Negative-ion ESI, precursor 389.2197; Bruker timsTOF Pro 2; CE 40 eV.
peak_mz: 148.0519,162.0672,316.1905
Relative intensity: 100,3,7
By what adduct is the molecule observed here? [M-H]-. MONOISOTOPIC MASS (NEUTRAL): 390.2267. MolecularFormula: C20H30N4O4. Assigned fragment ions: 148.0519 C7H6N3O-. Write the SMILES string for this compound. CCOC(=O)N1CCc2nn(CC(=O)NC3CCCCCCC3)c(=O)cc2C1.
